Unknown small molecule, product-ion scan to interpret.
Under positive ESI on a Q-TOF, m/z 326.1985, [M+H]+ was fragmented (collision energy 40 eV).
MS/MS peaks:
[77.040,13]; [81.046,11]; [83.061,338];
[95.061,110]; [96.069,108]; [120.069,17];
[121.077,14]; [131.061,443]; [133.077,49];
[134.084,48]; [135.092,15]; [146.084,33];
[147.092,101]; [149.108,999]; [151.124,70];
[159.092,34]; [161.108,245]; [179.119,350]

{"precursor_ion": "C18H24N5O+", "formula": "C18H23N5O", "rdbe": "10", "smiles": "C1CC(C(NCc2ccc3cn[nH]c3c2)c2nccn2C)CCO1"}
